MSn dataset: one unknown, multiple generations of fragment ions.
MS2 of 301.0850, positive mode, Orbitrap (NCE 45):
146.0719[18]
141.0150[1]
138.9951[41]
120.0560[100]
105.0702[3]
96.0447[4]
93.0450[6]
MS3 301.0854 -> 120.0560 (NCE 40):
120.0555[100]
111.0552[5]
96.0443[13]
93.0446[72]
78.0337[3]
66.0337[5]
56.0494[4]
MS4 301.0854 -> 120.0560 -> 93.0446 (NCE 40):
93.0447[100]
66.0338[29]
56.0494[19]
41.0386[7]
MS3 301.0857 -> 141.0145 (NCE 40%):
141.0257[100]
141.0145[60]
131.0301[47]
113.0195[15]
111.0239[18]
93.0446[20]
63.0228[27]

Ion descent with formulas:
C15H14ClN4O+ -(C9H8ClNO)-> C6H6N3+ -(CHN)-> C5H5N2+
How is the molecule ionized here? [M+H]+
Neutral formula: C15H13ClN4O
Predicted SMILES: c1cccn2c(C(C)NC(=O)c3ccc(Cl)cc3)nnc12
